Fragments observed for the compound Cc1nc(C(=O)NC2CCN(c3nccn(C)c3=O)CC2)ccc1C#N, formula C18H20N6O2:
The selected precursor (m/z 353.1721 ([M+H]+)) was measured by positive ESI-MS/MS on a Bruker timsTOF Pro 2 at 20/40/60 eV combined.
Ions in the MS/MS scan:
353.173=100
138.067=79
192.114=61
164.083=23
111.056=16
117.045=5
109.040=4
126.067=4
83.061=4
150.068=4
175.088=3
228.114=2
